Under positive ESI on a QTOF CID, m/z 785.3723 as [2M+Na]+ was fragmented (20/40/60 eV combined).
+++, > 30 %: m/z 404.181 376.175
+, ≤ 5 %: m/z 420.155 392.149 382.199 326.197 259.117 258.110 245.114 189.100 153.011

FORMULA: C19H23N7O2
GROUPS: amide, benzene ring
SMILES: Cc1ccc(-c2nnn(Cc3nc(CC(=O)NC4CCCCC4)no3)n2)cc1
NAME: N-cyclohexyl-2-(5-{[5-(4-methylphenyl)-2H-1,2,3,4-tetrazol-2-yl]methyl}-1,2,4-oxadiazol-3-yl)acetamide
